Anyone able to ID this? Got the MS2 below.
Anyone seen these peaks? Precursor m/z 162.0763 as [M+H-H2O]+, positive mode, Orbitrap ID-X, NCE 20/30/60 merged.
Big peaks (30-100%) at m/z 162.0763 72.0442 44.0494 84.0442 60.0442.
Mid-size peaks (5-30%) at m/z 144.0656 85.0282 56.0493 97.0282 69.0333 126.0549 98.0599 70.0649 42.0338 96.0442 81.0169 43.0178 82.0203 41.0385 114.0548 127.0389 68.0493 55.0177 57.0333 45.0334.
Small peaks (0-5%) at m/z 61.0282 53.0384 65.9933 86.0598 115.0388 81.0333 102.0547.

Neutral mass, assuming [M+H-H2O]+: 162.0763 + 17.0033 = 179.0796 Da.
Got 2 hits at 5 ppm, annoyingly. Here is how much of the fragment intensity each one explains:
C6H13NO5 +1.2 ppm, 86%
C6H13NO5 explains the most fragment signal, so it is taken as the formula (+1.2 ppm, 1 rings plus double bonds).
Assign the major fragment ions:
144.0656 C6H10NO3+, loss of water (H2O)
97.0282 C5H5O2+, loss of CH7NO2
85.0282 C4H5O2+, loss of C2H7NO2
84.0442 C4H6NO+, loss of C2H6O3
72.0442 C3H6NO+, loss of C3H6O3
69.0333 C4H5O+, loss of C2H7NO3
60.0442 C2H6NO+, loss of C4H6O3
56.0493 C3H6N+, loss of C3H6O4
44.0494 C2H6N+, loss of C4H6O4
Compound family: Organooxygen compounds / Carbohydrates and carbohydrate conjugates
Known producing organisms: Escherichia coli
ID: NC(C=O)C(O)C(O)C(O)CO  FORMULA: C6H13NO5
